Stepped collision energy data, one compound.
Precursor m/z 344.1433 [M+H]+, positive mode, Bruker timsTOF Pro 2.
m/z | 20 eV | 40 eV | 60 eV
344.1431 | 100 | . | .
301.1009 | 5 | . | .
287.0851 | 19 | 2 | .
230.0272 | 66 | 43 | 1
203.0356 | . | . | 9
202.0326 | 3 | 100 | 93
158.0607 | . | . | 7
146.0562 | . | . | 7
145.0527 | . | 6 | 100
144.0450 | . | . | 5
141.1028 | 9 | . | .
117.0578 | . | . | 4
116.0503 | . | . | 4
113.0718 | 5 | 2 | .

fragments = 287.0851 C15H15N2O2S+, 230.0272 C12H8NO2S+, 202.0326 C11H8NOS+
formula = C18H21N3O2S
smiles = CN1CCCN(C(=O)c2cnc(-c3ccc4c(c3)CCO4)s2)CC1
